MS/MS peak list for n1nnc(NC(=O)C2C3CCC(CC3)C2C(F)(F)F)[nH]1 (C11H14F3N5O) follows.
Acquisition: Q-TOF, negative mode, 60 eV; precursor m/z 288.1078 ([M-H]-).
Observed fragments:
[68.9947, 0.06] [CF3-], [84.0312, 0.06] [CH2N5-], [116.0498, 0.08], [125.0290, 0.06], [129.0458, 0.07], [132.0816, 0.12] [C9H10N-], [144.0449, 0.05], [157.0767, 0.33], [162.0359, 0.36], [164.0515, 0.34], [175.0741, 0.07] [C9H10F3-], [177.0834, 1.00], [192.0835, 0.04], [205.0781, 0.15]
CCS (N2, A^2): 168.9
